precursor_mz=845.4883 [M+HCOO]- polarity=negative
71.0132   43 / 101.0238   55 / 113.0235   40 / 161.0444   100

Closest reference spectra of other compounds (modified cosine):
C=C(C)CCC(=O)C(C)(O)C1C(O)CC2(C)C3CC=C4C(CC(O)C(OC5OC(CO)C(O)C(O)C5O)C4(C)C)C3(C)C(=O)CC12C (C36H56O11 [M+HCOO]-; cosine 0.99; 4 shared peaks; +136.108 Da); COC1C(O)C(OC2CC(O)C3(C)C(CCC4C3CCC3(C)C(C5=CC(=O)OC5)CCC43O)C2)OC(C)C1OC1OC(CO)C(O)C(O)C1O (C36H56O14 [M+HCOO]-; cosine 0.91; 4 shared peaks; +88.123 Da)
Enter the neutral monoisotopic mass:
800.4922
Which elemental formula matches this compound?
C42H72O14
Key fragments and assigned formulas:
161.0444 C6H9O5-, 113.0235 C5H5O3-, 101.0238 C4H5O3-, 71.0132 C3H3O2-
Marker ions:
113.0235 = hexuronic-acid or hexose ring fragment
Compound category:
Lipids and lipid-like molecules > Steroids and steroid derivatives > Steroidal glycosides
What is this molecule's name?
Mogroside II-A2
Top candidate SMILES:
OC1C(CO)OC(OCC2OC(OC3CCC4C(=CCC5C4(C)C(O)CC4(C)C(C(C)CCC(O)C(C)(C)O)CCC54C)C3(C)C)C(O)C(O)C2O)C(O)C1O
Instrument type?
Orbitrap ID-X
Which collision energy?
30% (normalized)
